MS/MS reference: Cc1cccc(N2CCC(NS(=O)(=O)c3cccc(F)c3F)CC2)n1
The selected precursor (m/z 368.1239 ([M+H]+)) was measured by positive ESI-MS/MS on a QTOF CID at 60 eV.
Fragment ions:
strong (>30%): 92.050 [C6H6N+] 121.076 [C7H9N2+] 147.092 [C9H11N2+]
medium (5-30%): 93.057 [C6H7N+] 108.069 131.068 132.071 133.077 135.092 145.077 159.092 [C10H11N2+] 173.108 [C11H13N2+]
weak (<5%): 94.065 [C6H8N+] 103.055 106.066 [C7H8N+] 109.076 [C6H9N2+] 120.081 [C8H10N+] 130.065 [C9H8N+] 146.084 [C9H10N2+] 175.123 [C11H15N2+]
